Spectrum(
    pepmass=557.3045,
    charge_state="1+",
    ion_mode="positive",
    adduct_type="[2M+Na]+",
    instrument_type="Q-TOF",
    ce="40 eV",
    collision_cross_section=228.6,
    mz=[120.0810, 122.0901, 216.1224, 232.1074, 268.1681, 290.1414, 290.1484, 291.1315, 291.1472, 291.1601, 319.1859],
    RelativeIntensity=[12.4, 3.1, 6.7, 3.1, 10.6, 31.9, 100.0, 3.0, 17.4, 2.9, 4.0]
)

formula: C13H21N3O3
smiles: COCC1CC(OC)CN1C(=O)Cc1ccnn1C
